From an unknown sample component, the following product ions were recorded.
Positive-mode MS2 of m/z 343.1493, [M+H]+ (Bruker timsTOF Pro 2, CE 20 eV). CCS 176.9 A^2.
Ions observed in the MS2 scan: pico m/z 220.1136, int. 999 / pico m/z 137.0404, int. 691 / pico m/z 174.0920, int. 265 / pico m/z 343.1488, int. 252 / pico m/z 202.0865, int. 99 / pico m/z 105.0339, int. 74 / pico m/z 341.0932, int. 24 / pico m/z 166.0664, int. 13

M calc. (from [M+H]+): 343.1493 - 1.0073 = 342.1420 Da
Within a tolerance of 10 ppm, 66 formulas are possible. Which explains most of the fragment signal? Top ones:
C14H17F3N6O +1.3 ppm, 99%
C16H23FN2O3S +2.0 ppm, 99%
C11H18N8O5 +5.9 ppm, 99%
C16H18N6O3 -5.9 ppm, 99%
Fragment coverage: C16H23FN2O3S equals C11H18N8O5. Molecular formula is C16H23FN2O3S (+2.0 ppm, RDBE 6).
Working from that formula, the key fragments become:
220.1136 C13H15FNO+, loss of C3H9NO2S
137.0404 C8H6FO+, loss of C8H18N2O2S
105.0339 C7H5O+, loss of C9H19FN2O2S; benzoyl
Structure: CCN(C1CCN(C(=O)c2cc(C)ccc2F)CC1)S(C)(=O)=O (C16H23FN2O3S).
